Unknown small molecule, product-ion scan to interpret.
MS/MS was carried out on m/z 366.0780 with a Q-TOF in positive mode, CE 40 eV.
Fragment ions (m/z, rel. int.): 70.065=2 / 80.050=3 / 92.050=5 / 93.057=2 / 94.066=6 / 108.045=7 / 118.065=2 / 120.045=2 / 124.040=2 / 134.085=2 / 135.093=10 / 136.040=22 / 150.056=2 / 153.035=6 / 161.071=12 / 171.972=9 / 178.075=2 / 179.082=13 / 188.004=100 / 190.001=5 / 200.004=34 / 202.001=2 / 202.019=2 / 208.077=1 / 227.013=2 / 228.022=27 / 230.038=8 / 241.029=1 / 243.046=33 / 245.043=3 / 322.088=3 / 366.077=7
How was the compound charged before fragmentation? [M+H]+. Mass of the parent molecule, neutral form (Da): 365.0698. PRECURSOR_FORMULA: C17H18Cl2N3O2+. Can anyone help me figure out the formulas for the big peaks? 243.046 C11H13Cl2N2+; 200.004 C9H8Cl2N+; 188.004 C8H8Cl2N+. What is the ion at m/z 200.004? C9H8Cl2N+. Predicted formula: C17H17Cl2N3O2. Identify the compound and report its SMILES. O=C(O)c1cccnc1CN1CCN(c2ccc(Cl)c(Cl)c2)CC1.
